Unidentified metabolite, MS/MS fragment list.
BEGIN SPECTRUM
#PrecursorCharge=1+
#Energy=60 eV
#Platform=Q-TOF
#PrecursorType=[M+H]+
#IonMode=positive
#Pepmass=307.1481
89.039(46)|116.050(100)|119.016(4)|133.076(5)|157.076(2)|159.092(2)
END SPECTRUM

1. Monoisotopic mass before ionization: 306.1402
2. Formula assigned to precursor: C16H23N2O2S+
3. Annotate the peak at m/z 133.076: C8H9N2+
4. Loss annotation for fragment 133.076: C8H14O2S
5. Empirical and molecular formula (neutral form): C16H22N2O2S
6. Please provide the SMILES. CC(C)CN(Cc1ccccc1C#N)C1CCS(=O)(=O)C1
